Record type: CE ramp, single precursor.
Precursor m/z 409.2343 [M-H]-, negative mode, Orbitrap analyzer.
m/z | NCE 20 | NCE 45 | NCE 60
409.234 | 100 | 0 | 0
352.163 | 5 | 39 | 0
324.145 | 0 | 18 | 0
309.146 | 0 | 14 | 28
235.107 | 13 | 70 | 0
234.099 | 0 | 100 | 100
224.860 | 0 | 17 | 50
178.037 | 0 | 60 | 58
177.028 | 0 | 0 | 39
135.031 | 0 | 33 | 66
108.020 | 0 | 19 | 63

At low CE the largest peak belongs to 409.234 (C22H29N6O2-); by high CE, 234.099 (C10H12N5O2-) is largest.
Q: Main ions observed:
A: 352.163 C18H20N6O2-; 324.145 C17H18N5O2-; 309.146 C16H17N6O-; 235.107 C10H13N5O2-; 234.099 C10H12N5O2-; 178.037 C6H4N5O2-; 177.028 C6H3N5O2-; 135.031 C5H3N4O-
Q: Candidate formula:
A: C22H30N6O2
Q: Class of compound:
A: Pteridines and derivatives
Q: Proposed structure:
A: CCCCOc1nc(N)c2c(n1)N(Cc1cccc(CN3CCCC3)c1)CC(=O)N2
Q: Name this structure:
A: Vesatolimod
